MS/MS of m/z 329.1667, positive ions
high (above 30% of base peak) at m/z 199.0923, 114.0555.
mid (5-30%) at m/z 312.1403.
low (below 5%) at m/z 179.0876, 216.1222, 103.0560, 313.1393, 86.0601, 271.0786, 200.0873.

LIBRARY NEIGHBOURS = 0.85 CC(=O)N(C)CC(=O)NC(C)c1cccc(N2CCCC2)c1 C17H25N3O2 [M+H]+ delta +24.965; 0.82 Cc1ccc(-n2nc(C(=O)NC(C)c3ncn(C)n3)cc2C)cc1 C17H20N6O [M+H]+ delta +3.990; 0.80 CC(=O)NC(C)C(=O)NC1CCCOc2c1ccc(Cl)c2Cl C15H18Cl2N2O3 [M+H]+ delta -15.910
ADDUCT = [M+H]+
CANDIDATE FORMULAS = C19H21FN2O2 (+2.2 ppm), C12H29N2O4PS (+2.6 ppm), C14H30ClO4P (+7.3 ppm), C12H26F2N4S2 (+8.3 ppm); 42 CHNOPSFCl formulas within 10 ppm
FORMULA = C19H21FN2O2
RDBE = 10
SMILES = CC(CC(N)=O)C(=O)NC(Cc1ccccc1)c1ccccc1F
INSTRUMENT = Bruker timsTOF Pro 2
COLLISION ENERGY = 20 eV
CCS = 264.2
